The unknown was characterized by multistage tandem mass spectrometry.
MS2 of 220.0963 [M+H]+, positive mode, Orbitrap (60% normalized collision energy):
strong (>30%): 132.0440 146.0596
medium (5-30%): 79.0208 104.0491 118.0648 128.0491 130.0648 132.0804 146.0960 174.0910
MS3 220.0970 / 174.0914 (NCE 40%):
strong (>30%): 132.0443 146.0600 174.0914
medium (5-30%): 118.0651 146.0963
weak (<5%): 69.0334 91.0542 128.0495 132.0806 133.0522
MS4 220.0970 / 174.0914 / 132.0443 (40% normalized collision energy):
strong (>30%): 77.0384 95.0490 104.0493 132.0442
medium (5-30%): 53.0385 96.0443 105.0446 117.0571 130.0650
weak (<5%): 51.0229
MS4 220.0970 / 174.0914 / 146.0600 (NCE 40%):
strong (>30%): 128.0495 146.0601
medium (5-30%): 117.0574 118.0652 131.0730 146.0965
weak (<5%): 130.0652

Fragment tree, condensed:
C12H14NO3+, minus CH2O2 gives C11H12NO+, minus C3H6 gives C8H6NO+
C12H14NO3+, minus CH2O2 gives C11H12NO+, minus C2H4 gives C9H8NO+
Q: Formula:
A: C12H13NO3
Q: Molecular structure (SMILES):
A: C1(CCC(=O)O)Cc2ccccc2NC1=O
